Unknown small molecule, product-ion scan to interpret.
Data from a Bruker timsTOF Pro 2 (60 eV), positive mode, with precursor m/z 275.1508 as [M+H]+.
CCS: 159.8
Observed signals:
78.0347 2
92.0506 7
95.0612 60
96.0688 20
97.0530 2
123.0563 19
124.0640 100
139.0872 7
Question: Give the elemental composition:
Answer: C14H18N4O2
Question: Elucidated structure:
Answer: COc1ccc(C)nc1NC(=O)CCc1cnn(C)c1
